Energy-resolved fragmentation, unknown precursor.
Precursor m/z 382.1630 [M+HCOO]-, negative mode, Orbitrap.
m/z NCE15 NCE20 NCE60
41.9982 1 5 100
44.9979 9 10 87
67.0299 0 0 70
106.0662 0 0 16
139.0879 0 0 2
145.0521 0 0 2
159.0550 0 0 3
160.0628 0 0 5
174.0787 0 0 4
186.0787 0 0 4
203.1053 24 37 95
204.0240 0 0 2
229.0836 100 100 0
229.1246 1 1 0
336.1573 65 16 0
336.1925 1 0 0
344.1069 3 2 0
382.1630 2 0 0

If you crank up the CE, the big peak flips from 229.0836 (C10H9N6O-) to 41.9982 (CNO-).
Question: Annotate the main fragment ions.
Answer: 336.1573 C17H18N7O-, 229.0836 C10H9N6O-, 203.1053 C9H11N6-, 106.0662 C7H8N-, 67.0299 C3H3N2-, 41.9982 CNO-
Question: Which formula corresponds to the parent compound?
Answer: C17H19N7O
Question: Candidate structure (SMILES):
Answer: Cc1ccc(NC(=O)NCCNc2ccc(-n3cccn3)nn2)cc1
